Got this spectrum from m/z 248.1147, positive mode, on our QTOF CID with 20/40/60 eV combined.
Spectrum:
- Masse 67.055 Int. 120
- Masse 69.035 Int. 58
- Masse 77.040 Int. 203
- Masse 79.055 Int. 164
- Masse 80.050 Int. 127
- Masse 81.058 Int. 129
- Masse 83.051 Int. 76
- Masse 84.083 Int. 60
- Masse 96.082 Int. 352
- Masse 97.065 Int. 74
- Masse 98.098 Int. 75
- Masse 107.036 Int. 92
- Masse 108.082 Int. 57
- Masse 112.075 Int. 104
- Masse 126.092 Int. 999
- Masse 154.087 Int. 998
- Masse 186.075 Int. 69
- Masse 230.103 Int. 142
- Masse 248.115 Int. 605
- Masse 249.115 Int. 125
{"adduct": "[M+H]+", "neutral_losses": "H2O (water) to 230.103", "formula": "C11H13N5O2", "groups": "amide, alcohol, nitrile", "smiles": "N#Cc1ncn(CC(=O)N2CC(O)(C3CC3)C2)n1"}
